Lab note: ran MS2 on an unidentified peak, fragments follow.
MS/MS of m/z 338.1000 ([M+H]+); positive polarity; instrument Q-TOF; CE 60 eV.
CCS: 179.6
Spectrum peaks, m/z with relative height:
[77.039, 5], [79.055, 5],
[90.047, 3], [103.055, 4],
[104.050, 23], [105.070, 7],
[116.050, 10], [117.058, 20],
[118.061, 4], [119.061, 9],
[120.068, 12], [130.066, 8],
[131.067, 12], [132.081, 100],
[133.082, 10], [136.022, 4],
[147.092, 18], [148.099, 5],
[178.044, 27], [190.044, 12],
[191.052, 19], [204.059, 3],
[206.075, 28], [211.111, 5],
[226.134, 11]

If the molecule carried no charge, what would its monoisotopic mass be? 337.0919
Which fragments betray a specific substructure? 77.039 = phenyl
Which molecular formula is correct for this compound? C15H19N3O2S2
Functional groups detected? thioether; benzene ring
Proposed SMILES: CCc1ccc(-c2nnc(SCC3(C)CS(=O)(=O)C3)[nH]2)cc1
What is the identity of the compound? 3-({[5-(4-ethylphenyl)-4H-1,2,4-triazol-3-yl]sulfanyl}methyl)-3-methyl-1lambda6-thietane-1,1-dione
